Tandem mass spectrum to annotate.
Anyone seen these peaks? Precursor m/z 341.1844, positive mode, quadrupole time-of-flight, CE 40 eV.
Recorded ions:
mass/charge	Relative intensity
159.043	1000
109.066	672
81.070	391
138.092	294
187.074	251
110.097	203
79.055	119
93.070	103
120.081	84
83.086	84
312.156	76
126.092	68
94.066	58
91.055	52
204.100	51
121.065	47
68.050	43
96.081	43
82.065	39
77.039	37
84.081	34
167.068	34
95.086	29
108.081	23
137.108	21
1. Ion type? [M+H]+
2. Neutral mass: 340.1762
3. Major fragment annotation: 187.074 C10H10F3+; 159.043 C8H6F3+; 138.092 C8H12NO+; 109.066 C7H9O+; 81.070 C6H9+
4. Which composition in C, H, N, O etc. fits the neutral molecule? C18H23F3N2O
5. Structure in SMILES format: CC(Cc1ccc(C(F)(F)F)cc1)NC(=O)C1CC12CCNCC2
